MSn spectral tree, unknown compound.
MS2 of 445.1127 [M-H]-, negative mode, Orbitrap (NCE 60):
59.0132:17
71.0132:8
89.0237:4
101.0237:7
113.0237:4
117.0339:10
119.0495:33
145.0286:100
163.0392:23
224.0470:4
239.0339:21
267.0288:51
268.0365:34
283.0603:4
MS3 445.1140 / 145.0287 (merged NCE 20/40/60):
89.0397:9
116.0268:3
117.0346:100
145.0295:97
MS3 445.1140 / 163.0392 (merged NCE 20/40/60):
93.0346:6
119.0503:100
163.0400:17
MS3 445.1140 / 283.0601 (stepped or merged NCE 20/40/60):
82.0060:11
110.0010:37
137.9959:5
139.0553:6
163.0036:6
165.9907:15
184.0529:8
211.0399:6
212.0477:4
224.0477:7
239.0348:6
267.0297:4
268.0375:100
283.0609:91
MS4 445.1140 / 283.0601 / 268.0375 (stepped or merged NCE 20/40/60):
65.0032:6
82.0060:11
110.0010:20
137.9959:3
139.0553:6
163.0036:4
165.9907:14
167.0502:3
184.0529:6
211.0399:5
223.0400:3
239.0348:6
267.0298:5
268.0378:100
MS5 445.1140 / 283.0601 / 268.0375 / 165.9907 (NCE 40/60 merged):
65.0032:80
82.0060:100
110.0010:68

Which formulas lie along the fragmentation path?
C22H21O10-, minus C13H16O8 gives C9H5O2-
C22H21O10-, minus C13H14O7 gives C9H7O3-
C22H21O10-, minus C6H10O5 gives C16H11O5-, minus CH3 gives C15H8O5-
Molecular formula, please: C22H22O10. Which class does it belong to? Phenylpropanoids and polyketides > Flavonoids. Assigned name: Oroxylin 7-O-glucoside. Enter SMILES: COc1c(OC2OC(CO)C(O)C(O)C2O)cc2oc(-c3ccccc3)cc(=O)c2c1O.
